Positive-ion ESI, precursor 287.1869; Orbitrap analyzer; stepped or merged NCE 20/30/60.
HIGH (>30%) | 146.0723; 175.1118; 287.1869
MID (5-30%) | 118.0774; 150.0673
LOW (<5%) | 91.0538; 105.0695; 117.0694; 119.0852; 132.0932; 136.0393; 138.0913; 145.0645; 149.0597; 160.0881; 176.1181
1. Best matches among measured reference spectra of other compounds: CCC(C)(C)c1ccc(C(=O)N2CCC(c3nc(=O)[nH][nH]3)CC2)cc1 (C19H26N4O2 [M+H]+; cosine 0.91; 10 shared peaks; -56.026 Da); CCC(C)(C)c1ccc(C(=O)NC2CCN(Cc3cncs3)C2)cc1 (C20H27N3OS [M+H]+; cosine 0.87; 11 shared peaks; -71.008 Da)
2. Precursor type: [M+H]+
3. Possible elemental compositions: C8H24ClFN8 (-0.1 ppm), C16H22N4O (+0.9 ppm), C16H30S2 (+2.6 ppm), C13H23FN4O2 (-3.1 ppm); 5 CHNOPSFCl formulas within 5 ppm
4. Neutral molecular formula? C16H22N4O
5. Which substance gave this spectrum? N-(4-ethyl-4H-1,2,4-triazol-3-yl)-4-(2-methylbutan-2-yl)benzamide
6. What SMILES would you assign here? CCn1cnnc1NC(=O)c1ccc(C(C)(C)CC)cc1
